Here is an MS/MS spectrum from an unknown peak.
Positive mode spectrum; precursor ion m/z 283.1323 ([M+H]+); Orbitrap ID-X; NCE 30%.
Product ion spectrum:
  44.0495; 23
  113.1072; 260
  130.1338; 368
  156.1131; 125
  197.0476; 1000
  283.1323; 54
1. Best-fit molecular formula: C13H19ClN4O
2. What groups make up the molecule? secondary amine, tertiary amine, urea, benzene ring, piperazine, aryl chloride
3. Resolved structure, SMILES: O=C(NCCN1CCNCC1)Nc1ccc(Cl)cc1
4. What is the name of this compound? 3-(4-Chlorophenyl)-1-[2-(piperazin-1-yl)ethyl]urea
